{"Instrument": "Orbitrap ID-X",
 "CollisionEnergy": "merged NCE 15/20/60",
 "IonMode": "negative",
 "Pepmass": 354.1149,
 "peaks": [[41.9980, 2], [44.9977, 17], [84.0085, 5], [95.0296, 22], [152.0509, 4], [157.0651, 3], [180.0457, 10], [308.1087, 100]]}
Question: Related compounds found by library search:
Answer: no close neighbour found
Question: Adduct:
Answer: [M+HCOO]-
Question: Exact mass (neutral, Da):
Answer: 309.1165
Question: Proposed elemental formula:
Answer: C19H16FNO2
Question: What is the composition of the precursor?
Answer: C20H17FNO4-
Question: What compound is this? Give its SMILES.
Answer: O=C(NCC(O)c1cccc2ccccc12)c1cccc(F)c1
